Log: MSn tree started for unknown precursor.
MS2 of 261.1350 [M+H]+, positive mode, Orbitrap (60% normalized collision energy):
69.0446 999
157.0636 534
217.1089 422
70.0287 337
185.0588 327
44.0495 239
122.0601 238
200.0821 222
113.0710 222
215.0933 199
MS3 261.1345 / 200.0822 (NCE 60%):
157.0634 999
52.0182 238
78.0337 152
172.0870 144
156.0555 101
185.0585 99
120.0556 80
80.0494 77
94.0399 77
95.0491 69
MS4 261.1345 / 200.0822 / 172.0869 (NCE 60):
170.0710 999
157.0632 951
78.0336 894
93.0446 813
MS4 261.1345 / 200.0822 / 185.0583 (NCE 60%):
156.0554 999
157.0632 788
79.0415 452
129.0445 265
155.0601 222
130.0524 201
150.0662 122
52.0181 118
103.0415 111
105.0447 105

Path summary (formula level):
C13H17N4O2+, minus C2H7NO gives C11H10N3O+, minus CO gives C10H10N3+
C13H17N4O2+, minus C2H7NO gives C11H10N3O+, minus CH3 gives C10H7N3O+
Question: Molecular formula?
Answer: C13H16N4O2
Question: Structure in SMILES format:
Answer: N(c1ccc(OC)cc1)c1nccc(NCCO)n1
Question: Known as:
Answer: Cardiogenol C
